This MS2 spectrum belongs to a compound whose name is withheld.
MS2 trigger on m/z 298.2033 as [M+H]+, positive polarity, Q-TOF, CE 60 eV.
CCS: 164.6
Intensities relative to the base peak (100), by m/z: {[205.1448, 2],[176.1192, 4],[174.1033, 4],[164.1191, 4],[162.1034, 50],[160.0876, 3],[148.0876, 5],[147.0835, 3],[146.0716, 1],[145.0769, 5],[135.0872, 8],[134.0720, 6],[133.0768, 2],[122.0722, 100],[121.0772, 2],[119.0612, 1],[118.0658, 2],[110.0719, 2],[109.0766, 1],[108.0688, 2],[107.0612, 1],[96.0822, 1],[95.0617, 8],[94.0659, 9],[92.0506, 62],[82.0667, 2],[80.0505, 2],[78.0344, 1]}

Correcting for [M+H]+, the parent compound comes out at 298.2033 - 1.0073 = 297.1960 Da.
Exam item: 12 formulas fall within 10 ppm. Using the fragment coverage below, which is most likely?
C14H24FN5O -1.6 ppm, 68%
C17H23N5 +2.3 ppm, 69%
C16H28ClN3 -3.9 ppm, 41%
C12H29FN3O2P -7.1 ppm, 25%
C14H27N5S -9.1 ppm, 66%
Consensus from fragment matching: C17H23N5 (+2.3 ppm error, RDBE 9).
Fragment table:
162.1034 C9H12N3+, loss of C8H12N2
148.0876 C8H10N3+, loss of C9H14N2
134.0720 C7H8N3+, loss of C10H16N2
122.0722 C6H8N3+, loss of C11H16N2
95.0617 C5H7N2+, loss of C12H17N3
94.0659 C6H8N+, loss of C11H16N4
92.0506 C6H6N+, loss of C11H18N4
Formula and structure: C17H23N5; Cc1cc(N2CCC(CN(C)Cc3cccnc3)C2)ncn1
